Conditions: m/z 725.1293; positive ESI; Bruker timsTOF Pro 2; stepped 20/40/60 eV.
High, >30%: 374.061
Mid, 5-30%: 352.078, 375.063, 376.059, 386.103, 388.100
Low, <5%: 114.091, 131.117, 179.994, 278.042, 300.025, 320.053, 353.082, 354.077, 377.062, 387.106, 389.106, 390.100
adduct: [2M+Na]+
formula: C15H17N3O3S2
smiles: COC(=O)CC1C(=O)NCCN1Cc1csc(-c2ccsc2)n1
